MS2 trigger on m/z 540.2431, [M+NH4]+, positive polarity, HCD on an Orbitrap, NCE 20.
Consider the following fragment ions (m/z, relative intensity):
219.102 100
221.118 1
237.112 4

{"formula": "C26H34O11", "class": "Lignans, neolignans and related compounds > Lignan glycosides", "groups": "phenol; alcohol; methoxy; glycoside; benzene ring", "smiles": "COc1cc(C2c3cc(O)c(OC)cc3CC(CO)C2COC2OC(CO)C(O)C(O)C2O)ccc1O", "name": "Isolariciresinol 9'-O-glucoside", "reported_from": "Sedum sarmentosum, Eucalyptus globulus, Myrsine seguinii, Myrsine africana"}
